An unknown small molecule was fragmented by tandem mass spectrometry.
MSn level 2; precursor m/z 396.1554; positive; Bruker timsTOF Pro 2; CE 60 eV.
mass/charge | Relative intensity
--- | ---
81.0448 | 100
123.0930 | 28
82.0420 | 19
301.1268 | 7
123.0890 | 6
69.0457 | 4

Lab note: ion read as [M+Na]+, so M = 396.1554 - 22.9892 = 373.1662 Da.
Formula: C19H24ClN5O, -2.0 ppm, RDBE 10 (one of 71 candidates at 10 ppm).
Consistent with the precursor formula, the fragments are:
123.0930 C7H11N2+, loss of C12H13ClN3NaO
81.0448 C4H5N2+, loss of C15H19ClN3NaO
69.0457 C3H5N2+, loss of C16H19ClN3NaO
Bond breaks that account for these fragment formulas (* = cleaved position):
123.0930 *Cc1ccn(C(C)C)n1
81.0448 *Cc1ccn(*)n1
69.0457 *c1ccn(*)n1
Assigned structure CCCN(Cc1ccn(C(C)C)n1)Cc1nnc(-c2ccccc2Cl)o1; molecular formula C19H24ClN5O.
